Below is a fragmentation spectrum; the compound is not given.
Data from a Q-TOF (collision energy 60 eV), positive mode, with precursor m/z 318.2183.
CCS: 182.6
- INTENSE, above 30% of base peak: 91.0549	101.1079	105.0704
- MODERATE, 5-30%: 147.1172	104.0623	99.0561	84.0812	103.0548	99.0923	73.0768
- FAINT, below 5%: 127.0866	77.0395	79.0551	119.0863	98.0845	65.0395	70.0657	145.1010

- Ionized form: [M+H]+
- Anyone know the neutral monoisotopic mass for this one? 317.2103
- Which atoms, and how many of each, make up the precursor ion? C18H28N3O2+
- Top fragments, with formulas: 105.0704 C8H9+, 101.1079 C5H13N2+, 91.0549 C7H7+
- Determine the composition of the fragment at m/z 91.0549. C7H7+
- Neutral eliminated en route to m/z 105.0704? C10H19N3O2
- Diagnostic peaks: 91.0549 = benzyl/tropylium; 77.0395 = phenyl
- Write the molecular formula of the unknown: C18H27N3O2
- Anyone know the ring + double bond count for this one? 7
- Functional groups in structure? amide; urea; benzene ring
- Candidate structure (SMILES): CCCCc1ccc(CC(=O)N2CCCN(C(N)=O)CC2)cc1
